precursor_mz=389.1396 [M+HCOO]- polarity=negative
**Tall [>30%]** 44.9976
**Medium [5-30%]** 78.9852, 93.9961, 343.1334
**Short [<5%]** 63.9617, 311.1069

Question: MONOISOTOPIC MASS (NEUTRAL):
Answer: 344.1406
Question: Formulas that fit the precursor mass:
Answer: C21H22F2S (+1.1 ppm), C15H24N2O5S (+2.3 ppm), C18H29ClS2 (+4.3 ppm); 35 CHNOPSFCl formulas within 5 ppm
Question: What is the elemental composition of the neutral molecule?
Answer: C15H24N2O5S
Question: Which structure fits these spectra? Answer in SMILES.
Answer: N(CC1(OC)CCN(S(C)(=O)=O)CC1)C(=O)c1cc(C)oc1C
Question: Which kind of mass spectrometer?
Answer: Orbitrap ID-X
Question: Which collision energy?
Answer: merged NCE 15/20/60
